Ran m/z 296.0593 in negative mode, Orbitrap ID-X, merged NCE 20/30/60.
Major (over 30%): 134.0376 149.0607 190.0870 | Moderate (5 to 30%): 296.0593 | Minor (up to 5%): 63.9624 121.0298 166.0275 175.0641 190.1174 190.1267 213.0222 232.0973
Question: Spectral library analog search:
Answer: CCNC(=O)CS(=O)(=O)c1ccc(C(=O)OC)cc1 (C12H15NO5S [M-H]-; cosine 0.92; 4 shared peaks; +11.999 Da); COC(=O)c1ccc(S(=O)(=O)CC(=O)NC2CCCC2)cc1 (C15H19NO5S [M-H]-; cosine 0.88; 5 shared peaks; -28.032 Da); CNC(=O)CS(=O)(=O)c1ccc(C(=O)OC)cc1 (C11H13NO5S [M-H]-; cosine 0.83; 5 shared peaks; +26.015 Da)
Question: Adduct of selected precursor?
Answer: [M-H]-
Question: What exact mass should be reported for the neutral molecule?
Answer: 297.0671
Question: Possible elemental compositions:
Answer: C8H16ClN5O3S (+1.1 ppm), C13H15NO5S (-1.7 ppm), C9H9ClFN9 (+4.1 ppm); 19 CHNOPSFCl formulas within 5 ppm
Question: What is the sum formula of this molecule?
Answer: C13H15NO5S
Question: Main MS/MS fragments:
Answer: 134.0376 C8H6O2-
Question: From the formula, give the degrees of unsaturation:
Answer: 7
Question: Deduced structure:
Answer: COC(=O)c1ccc(S(=O)(=O)CC(=O)NC2CC2)cc1
